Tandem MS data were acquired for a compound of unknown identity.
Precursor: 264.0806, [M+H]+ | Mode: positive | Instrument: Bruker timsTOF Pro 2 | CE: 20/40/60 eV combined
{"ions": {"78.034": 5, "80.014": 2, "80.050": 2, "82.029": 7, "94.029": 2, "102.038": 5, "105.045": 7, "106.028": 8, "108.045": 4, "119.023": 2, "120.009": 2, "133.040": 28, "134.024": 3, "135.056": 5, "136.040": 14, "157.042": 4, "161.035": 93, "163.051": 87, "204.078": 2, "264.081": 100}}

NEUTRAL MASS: 263.0728
PRECURSOR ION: C12H14N3O2S+
FRAGMENTS: 163.051 C8H7N2O2+; 161.035 C8H5N2O2+; 135.056 C7H7N2O+; 133.040 C7H5N2O+; 105.045 C6H5N2+; 102.038 C4H8NS+; 82.029 C4H4NO+; 78.034 C5H4N+
FORMULA: C12H13N3O2S
RDBE: 8
GROUPS: amide, thioether, pyridine
SMILES: Cc1noc2ncc(C(=O)N3CCSCC3)cc12
